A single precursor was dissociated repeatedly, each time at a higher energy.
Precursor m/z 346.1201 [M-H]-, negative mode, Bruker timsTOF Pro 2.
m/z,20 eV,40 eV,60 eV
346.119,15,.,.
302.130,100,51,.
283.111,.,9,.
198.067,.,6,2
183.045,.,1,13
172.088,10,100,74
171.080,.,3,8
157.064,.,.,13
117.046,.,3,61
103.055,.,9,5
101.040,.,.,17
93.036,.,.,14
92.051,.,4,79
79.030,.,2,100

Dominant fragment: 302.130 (C19H16N3O-) at low energy, 79.030 (C4H3N2-) at high energy.
Question: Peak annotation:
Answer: 302.130 C19H16N3O-, 172.088 C10H10N3-, 101.040 C8H5-, 93.036 C6H5O-, 79.030 C4H3N2-
Question: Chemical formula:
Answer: C20H17N3O3
Question: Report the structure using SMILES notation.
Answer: N(C(=O)C1Cc2ccccc2C(=O)O1)c1c(C)cnn1-c1ccccc1
Question: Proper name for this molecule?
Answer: N-(4-methyl-1-phenyl-1H-pyrazol-5-yl)-1-oxo-3,4-dihydro-1H-2-benzopyran-3-carboxamide
